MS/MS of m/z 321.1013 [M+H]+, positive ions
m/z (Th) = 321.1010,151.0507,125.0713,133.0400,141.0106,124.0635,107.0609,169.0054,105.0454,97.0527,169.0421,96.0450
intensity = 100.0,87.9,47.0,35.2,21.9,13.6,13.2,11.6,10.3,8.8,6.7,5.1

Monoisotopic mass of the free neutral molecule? 320.0928. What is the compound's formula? C16H17ClN2O3. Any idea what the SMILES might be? CCOc1c(Cl)cccc1CC(=O)Nc1c[nH]c(=O)c(C)c1. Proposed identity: 2-(3-chloro-2-ethoxyphenyl)-N-(5-methyl-6-oxo-1,6-dihydropyridin-3-yl)acetamide. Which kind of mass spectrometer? Bruker timsTOF Pro 2. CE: 20/40/60 eV combined.
